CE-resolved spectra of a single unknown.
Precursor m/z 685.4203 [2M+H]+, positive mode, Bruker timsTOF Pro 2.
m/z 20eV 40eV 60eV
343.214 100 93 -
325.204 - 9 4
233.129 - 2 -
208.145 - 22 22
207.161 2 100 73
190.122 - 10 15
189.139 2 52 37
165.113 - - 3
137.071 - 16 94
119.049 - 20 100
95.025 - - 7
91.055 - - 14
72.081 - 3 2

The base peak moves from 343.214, C19H27N4O2+, at the lowest energy to 119.049, C8H7O+, at the highest.
Q: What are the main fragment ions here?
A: 343.214 C19H27N4O2+; 208.145 C11H18N3O+; 207.161 C11H19N4+; 190.122 C12H16NO+; 189.139 C12H17N2+; 137.071 C7H9N2O+; 119.049 C8H7O+; 91.055 C7H7+
Q: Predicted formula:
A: C19H26N4O2
Q: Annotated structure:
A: CCCn1cc(C(=O)NC(C)C(C)NC(=O)c2ccccc2C)cn1
Q: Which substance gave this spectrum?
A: 2-methyl-N-{3-[(1-propyl-1H-pyrazol-4-yl)formamido]butan-2-yl}benzamide
